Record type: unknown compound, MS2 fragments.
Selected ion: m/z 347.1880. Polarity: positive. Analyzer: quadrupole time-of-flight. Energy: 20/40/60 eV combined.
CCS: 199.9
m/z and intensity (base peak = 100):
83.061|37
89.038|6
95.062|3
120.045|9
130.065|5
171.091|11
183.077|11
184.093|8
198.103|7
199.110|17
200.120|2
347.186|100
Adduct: [M+H-H2O]+
Formula: C21H24N4O2
Smiles: Cc1cc(CNC2CCOC2c2nccn2C)ccc1Oc1cccnc1
